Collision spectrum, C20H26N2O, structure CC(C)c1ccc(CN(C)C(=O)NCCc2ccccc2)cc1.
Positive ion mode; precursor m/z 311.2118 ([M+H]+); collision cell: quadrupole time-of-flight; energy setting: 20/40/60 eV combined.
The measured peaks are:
77.0387 / 4.8 <C6H5+>
79.0544 / 4.8 <C6H7+>
91.0546 / 16.4 <C7H7+>
93.0701 / 2.8 <C7H9+>
103.0547 / 4.1 <C8H7+>
105.0703 / 55.1 <C8H9+>
115.0547 / 4.1 <C9H7+>
117.0703 / 14.9 <C9H9+>
118.0779 / 11.5 <C9H10+>
131.0860 / 5.0 <C10H11+>
133.1018 / 100.0 <C10H13+>
311.2126 / 42.7 <C20H27N2O+>
